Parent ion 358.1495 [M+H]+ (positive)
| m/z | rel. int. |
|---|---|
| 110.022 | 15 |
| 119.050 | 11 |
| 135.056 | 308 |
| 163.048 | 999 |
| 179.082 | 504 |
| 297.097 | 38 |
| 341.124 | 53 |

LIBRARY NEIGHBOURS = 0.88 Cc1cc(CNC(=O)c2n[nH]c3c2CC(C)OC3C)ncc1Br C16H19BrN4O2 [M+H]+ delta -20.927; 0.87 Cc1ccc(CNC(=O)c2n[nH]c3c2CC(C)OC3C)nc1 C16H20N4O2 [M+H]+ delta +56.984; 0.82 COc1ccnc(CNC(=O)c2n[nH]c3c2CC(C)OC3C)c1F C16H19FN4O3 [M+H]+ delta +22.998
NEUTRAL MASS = 357.1413
FORMULA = C15H18F3N5O2
SMILES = CC1Cc2c(C(=O)NCc3cc(C(F)(F)F)n(C)n3)n[nH]c2C(C)O1
INSTRUMENT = Bruker timsTOF Pro 2
COLLISION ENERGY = 40 eV
CCS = 182.7
